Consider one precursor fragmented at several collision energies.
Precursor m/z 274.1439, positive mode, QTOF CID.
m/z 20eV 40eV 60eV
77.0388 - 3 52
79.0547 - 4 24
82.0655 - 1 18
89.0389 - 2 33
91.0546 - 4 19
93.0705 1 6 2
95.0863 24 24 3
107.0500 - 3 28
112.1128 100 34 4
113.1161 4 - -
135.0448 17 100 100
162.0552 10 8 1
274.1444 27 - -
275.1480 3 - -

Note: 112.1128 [C7H14N+] is the top peak at low CE, replaced by 135.0448 [C8H7O2+] once the energy is high.
- Which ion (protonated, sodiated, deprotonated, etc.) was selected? [M+H]+
- What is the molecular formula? C16H19NO3
- SMILES: O=C(Cc1cccc(C(=O)O)c1)NCC1(C2CC2)CC1
